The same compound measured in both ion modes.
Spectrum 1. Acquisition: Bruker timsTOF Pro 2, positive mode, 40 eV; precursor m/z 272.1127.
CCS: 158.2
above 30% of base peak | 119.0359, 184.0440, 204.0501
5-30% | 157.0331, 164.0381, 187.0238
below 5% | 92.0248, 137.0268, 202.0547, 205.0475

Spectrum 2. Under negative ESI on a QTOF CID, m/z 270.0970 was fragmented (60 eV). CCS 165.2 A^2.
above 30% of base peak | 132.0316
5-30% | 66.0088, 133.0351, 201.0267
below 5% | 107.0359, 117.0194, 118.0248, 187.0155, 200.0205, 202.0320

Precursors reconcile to 271.1054 from 272.1127 as [M+H]+, 271.1043 from 270.0970 as [M-H]-.
- what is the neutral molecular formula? C11H12F3N5
- Top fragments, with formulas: from the [M+H]+ precursor, 204.0501 C6H5F3N5+; 187.0238 C6H2F3N4+; 184.0440 C6H4F2N5+; 164.0381 C6H3FN5+; 119.0359 C5H3N4+
- Suggested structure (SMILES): FC(F)(F)c1nc(NC2CCCC2)c2nc[nH]c2n1
